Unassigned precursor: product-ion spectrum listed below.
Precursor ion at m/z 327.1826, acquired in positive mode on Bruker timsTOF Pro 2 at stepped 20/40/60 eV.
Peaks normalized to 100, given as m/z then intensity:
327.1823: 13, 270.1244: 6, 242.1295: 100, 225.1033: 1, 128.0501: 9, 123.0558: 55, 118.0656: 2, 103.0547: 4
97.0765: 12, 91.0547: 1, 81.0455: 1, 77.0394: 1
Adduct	[M+H]+
Formula	C18H22N4O2
Groups	amide, benzene ring, pyrazole
Smiles	c1(C(=O)NC(Cc2ccccc2)C(=O)NC2CC2)cc(C)nn1C
